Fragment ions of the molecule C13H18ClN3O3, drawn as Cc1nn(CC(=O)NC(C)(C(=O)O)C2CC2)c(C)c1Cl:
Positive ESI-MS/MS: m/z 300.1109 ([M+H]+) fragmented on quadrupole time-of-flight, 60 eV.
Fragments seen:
mz=75.0000, rel=29
mz=77.0390, rel=91
mz=79.0546, rel=40
mz=80.0500, rel=184
mz=81.0576, rel=130
mz=102.0113, rel=176
mz=107.0616, rel=44
mz=108.0684, rel=31
mz=116.0266, rel=180
mz=131.0377, rel=65
mz=142.0298, rel=24
mz=143.0379, rel=999
CCS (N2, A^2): 168.7
